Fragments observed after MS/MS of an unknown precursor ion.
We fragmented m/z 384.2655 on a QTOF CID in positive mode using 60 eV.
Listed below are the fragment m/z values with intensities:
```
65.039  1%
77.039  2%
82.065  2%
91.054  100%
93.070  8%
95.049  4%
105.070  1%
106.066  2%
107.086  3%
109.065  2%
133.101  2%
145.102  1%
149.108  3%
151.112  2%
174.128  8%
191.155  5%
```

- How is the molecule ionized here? [M+H]+
- Anyone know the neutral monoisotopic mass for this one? 383.2573
- Formula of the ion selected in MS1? C23H34N3O2+
- Assign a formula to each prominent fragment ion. 174.128 C12H16N+; 93.070 C7H9+; 91.054 C7H7+
- Composition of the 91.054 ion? C7H7+
- From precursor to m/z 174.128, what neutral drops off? C11H18N2O2
- Key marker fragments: 91.054 = benzyl/tropylium
- Elemental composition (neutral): C23H33N3O2
- double_bond_equivalents: 9
- Detected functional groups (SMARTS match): alcohol, tertiary amine, urea, benzene ring, pyrrolidine
- Putative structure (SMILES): CC1CC(NC(=O)NC23CC4CC(CC(O)(C4)C2)C3)CN1Cc1ccccc1
